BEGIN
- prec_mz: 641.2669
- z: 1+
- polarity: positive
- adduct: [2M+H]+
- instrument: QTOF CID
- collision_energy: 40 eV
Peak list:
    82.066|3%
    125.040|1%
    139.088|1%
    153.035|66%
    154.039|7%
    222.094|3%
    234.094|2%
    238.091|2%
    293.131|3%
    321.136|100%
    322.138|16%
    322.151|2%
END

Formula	C15H17FN4O3
Precursor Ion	C30H35F2N8O6+
Fragments	321.136 C15H18FN4O3+; 153.035 C8H6FO2+; 82.066 C5H8N+
Groups	amide; alcohol; methoxy; benzene ring; pyrrolidine; aryl fluoride
Name	1-(4-fluoro-3-methoxybenzoyl)-3-[(1H-1,2,3-triazol-1-yl)methyl]pyrrolidin-3-ol
Smiles	COc1cc(C(=O)N2CCC(O)(Cn3ccnn3)C2)ccc1F
